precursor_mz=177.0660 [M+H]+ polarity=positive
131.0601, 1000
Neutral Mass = 176.0586
Candidate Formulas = C9H8N2O2 (+0.8 ppm)
Formula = C9H8N2O2
Fragments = 131.0601 C8H7N2+
Name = 2-(1H-indazol-3-yl)acetic acid
Smiles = O=C(O)Cc1[nH]nc2ccccc12
Instrument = Orbitrap ID-X
Collision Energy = NCE 30
